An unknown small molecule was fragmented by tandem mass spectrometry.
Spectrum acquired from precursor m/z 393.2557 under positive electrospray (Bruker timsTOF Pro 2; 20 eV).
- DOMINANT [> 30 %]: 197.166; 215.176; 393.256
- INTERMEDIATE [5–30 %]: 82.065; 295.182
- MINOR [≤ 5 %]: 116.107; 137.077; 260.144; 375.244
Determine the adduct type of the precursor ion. [M+H]+
Which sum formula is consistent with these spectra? C22H33FN2O3
What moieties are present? amide, alcohol, benzene ring, pyrrolidine, aryl fluoride
Output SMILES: CC(C)CCC(=O)NCC1(O)CCN(C(=O)CC(C)(C)c2ccc(F)cc2)C1
